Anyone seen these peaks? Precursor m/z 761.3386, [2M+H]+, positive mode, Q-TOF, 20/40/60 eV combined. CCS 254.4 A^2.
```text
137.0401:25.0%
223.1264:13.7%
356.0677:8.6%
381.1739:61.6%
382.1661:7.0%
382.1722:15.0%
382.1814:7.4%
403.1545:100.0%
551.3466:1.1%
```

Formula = C21H21FN4O2
Smiles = Cc1ccc(C(=O)N2CCN(C(=O)Cc3n[nH]c4ccccc34)CC2)cc1F
